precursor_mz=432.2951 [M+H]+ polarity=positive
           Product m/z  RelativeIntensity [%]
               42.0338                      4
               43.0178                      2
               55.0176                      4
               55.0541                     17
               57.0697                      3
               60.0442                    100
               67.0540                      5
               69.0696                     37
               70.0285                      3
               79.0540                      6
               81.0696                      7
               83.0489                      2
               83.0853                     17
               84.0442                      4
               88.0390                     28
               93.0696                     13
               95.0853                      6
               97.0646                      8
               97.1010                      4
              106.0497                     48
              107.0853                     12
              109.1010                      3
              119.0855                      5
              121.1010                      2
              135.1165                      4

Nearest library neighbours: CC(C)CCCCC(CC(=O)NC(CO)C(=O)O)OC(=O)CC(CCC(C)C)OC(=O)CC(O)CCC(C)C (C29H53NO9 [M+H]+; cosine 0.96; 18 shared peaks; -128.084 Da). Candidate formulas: C22H41NO7 (-1.1 ppm), C19H41F3N3O2P (-2.4 ppm), C20H41ClF3N3O (-2.8 ppm); 19 CHNOPSFCl formulas within 5 ppm. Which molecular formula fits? C22H41NO7. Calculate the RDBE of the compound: 3. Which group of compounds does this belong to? Carboxylic acids and derivatives / Amino acids, peptides, and analogues. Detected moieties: carboxylic acid, ester, amide, alcohol. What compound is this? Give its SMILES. CCC(C)CCC(O)CC(=O)OC(CCCCC(C)C)CC(=O)NC(CO)C(=O)O. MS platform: Orbitrap ID-X. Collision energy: NCE 60%.
